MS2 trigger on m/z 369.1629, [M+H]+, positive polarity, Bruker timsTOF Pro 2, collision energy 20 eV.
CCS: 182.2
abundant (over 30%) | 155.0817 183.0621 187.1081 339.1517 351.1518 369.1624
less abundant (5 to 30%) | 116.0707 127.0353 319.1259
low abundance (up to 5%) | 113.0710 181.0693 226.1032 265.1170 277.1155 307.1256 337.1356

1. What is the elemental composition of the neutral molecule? C18H22F2N2O4
2. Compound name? rac-methyl 3-(3-{[(2R,3S)-2-(3,4-difluorophenyl)oxolan-3-yl]amino}-2-oxopyrrolidin-1-yl)propanoate
3. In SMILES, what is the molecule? COC(=O)CCN1CCC(NC2CCOC2c2ccc(F)c(F)c2)C1=O
